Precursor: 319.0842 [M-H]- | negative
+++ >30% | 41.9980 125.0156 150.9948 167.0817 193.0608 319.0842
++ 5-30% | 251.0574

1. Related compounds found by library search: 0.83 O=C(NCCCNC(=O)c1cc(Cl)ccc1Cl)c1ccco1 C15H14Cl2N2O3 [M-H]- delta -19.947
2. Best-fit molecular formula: C16H17ClN2O3
3. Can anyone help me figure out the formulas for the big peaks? 193.0608 C9H9N2O3-; 125.0156 C7H6Cl-; 41.9980 CNO-
4. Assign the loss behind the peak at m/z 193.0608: C7H7Cl
5. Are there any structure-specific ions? 41.9980 = cyanate
6. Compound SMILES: O=C(Cc1ccc(Cl)cc1)NCCCNC(=O)c1ccco1
7. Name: N-(3-{[(4-chlorophenyl)acetyl]amino}propyl)furan-2-carboxamide
8. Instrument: Orbitrap ID-X
9. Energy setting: NCE 20%
